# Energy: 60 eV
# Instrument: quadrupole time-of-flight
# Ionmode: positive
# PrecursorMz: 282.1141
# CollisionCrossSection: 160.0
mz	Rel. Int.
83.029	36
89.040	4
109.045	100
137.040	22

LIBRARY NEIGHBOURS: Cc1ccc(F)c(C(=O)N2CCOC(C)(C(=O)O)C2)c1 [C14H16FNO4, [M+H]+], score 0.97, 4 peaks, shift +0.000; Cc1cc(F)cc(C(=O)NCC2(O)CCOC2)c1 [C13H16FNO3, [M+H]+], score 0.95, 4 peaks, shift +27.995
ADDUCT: [M+H]+
FORMULA: C14H16FNO4
FRAGMENTS: 137.040 C8H6FO+; 109.045 C7H6F+
DIAGNOSTIC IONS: 109.045 = fluorobenzyl
RDBE: 7
SMILES: C1CN(C(=O)c2ccc(F)c(C)c2)C(CC(=O)O)CO1
